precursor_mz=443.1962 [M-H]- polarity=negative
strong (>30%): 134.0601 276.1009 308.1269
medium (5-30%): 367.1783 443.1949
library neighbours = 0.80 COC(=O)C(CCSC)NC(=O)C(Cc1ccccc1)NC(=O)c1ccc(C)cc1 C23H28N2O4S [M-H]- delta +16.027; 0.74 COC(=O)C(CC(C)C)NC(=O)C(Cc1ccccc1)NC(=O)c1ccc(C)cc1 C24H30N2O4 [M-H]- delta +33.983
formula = C27H28N2O4
smiles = COC(=O)C(Cc1ccccc1)NC(=O)C(Cc1ccccc1)NC(=O)c1ccc(C)cc1
instrument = Orbitrap ID-X
collision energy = 20% (normalized)
